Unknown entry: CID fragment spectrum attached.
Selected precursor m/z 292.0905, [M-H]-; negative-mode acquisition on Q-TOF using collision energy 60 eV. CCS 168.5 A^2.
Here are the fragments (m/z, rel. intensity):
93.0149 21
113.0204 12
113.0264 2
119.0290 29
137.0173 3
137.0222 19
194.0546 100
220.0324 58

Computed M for [M-H]-: 292.0905 + 1.0073 = 293.0978
Q: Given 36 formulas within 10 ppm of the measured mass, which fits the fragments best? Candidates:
C14H13F2N3O2 +0.7 ppm, 100%
C7H13F2N9S -1.7 ppm, 100%
C9H14ClF2N7 +3.6 ppm, 100%
C7H10F3N9O +5.9 ppm, 100%
In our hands C14H13F2N3O2 and C7H13F2N9S covered the product ions equally; we went with C14H13F2N3O2 (+0.7 ppm, RDBE 9).
Fragment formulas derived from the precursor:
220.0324 C10H4F2N3O-, loss of C4H8O
194.0546 C9H6F2N3-, loss of C5H6O2
113.0204 C6H3F2-, loss of C8H9N3O2
93.0149 C6H2F-, loss of C8H10FN3O2
Portions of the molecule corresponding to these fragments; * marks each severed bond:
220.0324 *C(=O)Nc1cc(-c2c(F)cccc2F)[nH]n1
194.0546 *Nc1cc(-c2c(F)cccc2F)[nH]n1
113.0204 *c1c(F)cccc1F
ID: O=C(Nc1cc(-c2c(F)cccc2F)[nH]n1)C1CCCO1  FORMULA: C14H13F2N3O2
